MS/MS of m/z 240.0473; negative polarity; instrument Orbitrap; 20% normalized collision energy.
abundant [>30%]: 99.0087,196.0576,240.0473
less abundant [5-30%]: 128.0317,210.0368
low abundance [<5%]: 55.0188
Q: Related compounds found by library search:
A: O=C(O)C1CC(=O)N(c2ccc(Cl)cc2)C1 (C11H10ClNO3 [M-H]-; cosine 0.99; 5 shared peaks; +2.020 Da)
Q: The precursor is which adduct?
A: [M-H]-
Q: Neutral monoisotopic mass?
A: 241.0550
Q: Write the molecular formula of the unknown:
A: C11H9F2NO3
Q: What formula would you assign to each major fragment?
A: 210.0368 C10H6F2NO2-, 196.0576 C10H8F2NO-, 128.0317 C6H4F2N-, 99.0087 C4H3O3-
Q: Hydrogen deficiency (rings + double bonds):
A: 7
Q: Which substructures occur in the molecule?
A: carboxylic acid, lactam, benzene ring, aryl fluoride
Q: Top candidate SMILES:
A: O=C(O)C1CC(=O)N(c2cc(F)cc(F)c2)C1
